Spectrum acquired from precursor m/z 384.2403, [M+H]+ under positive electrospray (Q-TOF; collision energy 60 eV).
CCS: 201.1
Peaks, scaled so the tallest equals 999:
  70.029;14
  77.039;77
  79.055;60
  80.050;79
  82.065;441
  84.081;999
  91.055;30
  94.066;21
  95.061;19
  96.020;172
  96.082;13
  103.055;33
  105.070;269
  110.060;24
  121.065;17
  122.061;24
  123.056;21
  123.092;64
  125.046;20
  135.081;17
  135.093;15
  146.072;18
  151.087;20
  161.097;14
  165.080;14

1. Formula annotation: C21H29N5O2
2. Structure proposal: Cc1cccc(C)c1OC1CCN(C(=O)c2cn(C3CCNCC3)nn2)CC1
3. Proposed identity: 4-(2,6-dimethylphenoxy)-1-[1-(piperidin-4-yl)-1H-1,2,3-triazole-4-carbonyl]piperidine
